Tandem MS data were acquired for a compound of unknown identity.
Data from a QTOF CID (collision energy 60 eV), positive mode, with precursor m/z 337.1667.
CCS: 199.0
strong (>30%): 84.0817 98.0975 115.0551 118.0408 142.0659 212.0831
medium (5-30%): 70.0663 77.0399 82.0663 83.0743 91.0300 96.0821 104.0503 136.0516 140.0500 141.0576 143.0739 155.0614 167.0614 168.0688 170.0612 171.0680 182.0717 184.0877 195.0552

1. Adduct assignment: [M+H]+
2. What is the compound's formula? C19H20N4O2
3. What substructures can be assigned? tertiary amine; benzene ring; pyridine; piperidine
4. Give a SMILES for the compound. CN1CCCC(c2nc(-c3ccc(Oc4ccccc4)nc3)no2)C1
